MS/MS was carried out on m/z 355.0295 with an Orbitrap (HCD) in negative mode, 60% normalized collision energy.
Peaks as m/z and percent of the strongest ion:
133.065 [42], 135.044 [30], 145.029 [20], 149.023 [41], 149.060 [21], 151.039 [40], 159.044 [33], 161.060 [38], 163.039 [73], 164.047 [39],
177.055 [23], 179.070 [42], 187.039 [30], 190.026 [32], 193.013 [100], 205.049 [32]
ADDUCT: [M-H]-
PRECURSOR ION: C14H11O11-
FORMULA: C14H12O11
NAME: (2R)-2-[(3S)-3-carboxy-5,6,7-trihydroxy-1-oxo-3,4-dihydro-1H-2-benzopyran-4-yl]butanedioic acid
SMILES: c12cc(O)c(O)c(O)c1C(C(CC(=O)O)C(=O)O)C(C(=O)O)OC2=O
